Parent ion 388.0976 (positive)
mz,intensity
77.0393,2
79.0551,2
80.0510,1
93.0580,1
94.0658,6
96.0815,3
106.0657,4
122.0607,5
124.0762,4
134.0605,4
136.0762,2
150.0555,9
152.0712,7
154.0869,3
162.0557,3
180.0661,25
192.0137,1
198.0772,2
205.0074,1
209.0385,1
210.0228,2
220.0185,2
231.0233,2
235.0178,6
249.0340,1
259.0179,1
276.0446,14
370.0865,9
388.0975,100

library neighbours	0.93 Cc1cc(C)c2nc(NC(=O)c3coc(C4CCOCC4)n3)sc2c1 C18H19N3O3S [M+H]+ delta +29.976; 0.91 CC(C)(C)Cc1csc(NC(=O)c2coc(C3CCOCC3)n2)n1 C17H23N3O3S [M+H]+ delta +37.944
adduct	[M+H]+
formula	C18H17N3O5S
fragments	370.0865 C18H16N3O4S+, 276.0446 C12H10N3O3S+, 180.0661 C9H10NO3+
smiles	C1COc2cc3nc(NC(=O)c4coc(C5CCOCC5)n4)sc3cc2O1
instrument	Bruker timsTOF Pro 2
collision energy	20/40/60 eV combined
ccs	196.4
